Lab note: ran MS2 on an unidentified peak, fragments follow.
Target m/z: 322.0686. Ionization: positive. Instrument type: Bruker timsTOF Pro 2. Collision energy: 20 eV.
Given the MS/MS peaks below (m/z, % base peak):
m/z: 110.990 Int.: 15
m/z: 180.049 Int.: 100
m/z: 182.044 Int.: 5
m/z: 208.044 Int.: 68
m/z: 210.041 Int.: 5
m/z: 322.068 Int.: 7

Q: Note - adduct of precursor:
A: [M+H]+
Q: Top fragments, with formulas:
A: 208.044 C10H10NO2S+; 180.049 C9H10NOS+; 110.990 C5H3OS+
Q: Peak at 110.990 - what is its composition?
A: C5H3OS+
Q: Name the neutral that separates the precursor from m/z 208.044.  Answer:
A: C4H6N2S
Q: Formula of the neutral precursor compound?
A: C14H15N3O2S2
Q: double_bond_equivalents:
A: 9
Q: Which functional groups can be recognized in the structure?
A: amide; pyrrolidine; thiophene; thiazole
Q: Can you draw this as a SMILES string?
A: Cc1csc(NC(=O)C2CCCN2C(=O)c2cccs2)n1
Q: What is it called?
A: (2S)-N-(4-methyl-1,3-thiazol-2-yl)-1-(thiophene-2-carbonyl)pyrrolidine-2-carboxamide
